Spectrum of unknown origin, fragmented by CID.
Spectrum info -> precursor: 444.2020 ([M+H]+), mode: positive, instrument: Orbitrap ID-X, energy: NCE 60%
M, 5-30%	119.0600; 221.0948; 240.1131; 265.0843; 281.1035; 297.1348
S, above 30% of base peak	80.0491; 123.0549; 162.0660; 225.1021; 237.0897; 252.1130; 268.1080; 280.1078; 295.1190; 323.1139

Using [M+H]+, the arithmetic 444.2020 - 1.0073 gives 443.1947 Da for M.
Searched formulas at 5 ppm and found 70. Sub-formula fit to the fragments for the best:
C19H26N9O2P 0.0 ppm, 95%
C25H25N5O3 -2.3 ppm, 100%
C16H27FN9O3P -2.5 ppm, 100%
C17H27ClFN9O2 -2.9 ppm, 96%
Tied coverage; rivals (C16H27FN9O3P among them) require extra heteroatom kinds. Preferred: C25H25N5O3, -2.3 ppm, RDBE 16.
Product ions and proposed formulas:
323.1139 C17H15N4O3+, loss of C8H11N
295.1190 C16H15N4O2+, loss of C9H11NO
280.1078 C16H14N3O2+, loss of C9H12N2O
268.1080 C15H14N3O2+, loss of C10H12N2O
252.1130 C15H14N3O+, loss of C10H12N2O2
Substructure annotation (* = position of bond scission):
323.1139 *C(=O)N1CCc2c(nc3cc(-c4ccc(OC)cc4)[nH]n3c2=O)C1
295.1190 *N1CCc2c(nc3cc(-c4ccc(OC)cc4)[nH]n3c2=O)C1
280.1078 *CCc1c(C*)nc2cc(-c3ccc(OC)cc3)[nH]n2c1=O
Conclusion: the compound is COc1ccc(-c2cc3nc4c(c(=O)n3[nH]2)CCN(C(=O)Nc2ccc(C)cc2C)C4)cc1, formula C25H25N5O3.
